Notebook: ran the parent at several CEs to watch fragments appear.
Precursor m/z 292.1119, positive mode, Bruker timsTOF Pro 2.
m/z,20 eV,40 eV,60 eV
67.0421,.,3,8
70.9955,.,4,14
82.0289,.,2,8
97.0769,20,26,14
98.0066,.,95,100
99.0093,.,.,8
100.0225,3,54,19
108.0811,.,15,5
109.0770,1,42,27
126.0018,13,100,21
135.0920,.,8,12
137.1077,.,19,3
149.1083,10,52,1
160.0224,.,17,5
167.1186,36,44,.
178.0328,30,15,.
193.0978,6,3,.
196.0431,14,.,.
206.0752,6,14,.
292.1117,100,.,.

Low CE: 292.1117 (C14H18N3O2S+) most intense. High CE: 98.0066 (C4H4NS+) most intense.
adduct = [M+H]+
fragments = 206.0752 C10H12N3S+; 196.0431 C9H10NO2S+; 178.0328 C9H8NOS+; 167.1186 C9H15N2O+; 160.0224 C9H6NS+; 149.1083 C9H13N2+; 137.1077 C8H13N2+; 135.0920 C8H11N2+
formula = C14H17N3O2S
smiles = Cc1c(C2OCCC2C(=O)Nc2ccsc2)cnn1C
